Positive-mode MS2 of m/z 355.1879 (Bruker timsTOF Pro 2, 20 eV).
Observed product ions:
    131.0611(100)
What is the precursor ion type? [M+H]+
Anyone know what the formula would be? C18H22N6O2
SMILES: Cn1ccnc(NCC2CN(Cc3cnc4ccccn34)CCO2)c1=O
Annotated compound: 3-({[4-({imidazo[1,2-a]pyridin-3-yl}methyl)morpholin-2-yl]methyl}amino)-1-methyl-1,2-dihydropyrazin-2-one
